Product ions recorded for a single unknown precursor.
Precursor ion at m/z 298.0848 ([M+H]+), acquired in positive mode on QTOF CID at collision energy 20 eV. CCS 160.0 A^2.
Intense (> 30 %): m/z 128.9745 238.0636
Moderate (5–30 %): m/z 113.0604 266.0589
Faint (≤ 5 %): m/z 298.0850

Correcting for [M+H]+, the parent compound comes out at 298.0848 - 1.0073 = 297.0775 Da.
47 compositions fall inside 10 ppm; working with C14H16ClNO4 (+2.5 ppm; RDBE 7).
Fragment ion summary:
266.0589 C13H13ClNO3+, loss of methanol (CH4O)
238.0636 C12H13ClNO2+, loss of C2H4O2
128.9745 C5H2ClO2+, loss of C9H15NO2
113.0604 C6H9O2+, loss of C8H8ClNO2
Everything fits C1CCC1(C(=O)OC)N(C(=O)c1ccc(Cl)o1)C1CC1, a C14H16ClNO4 molecule.
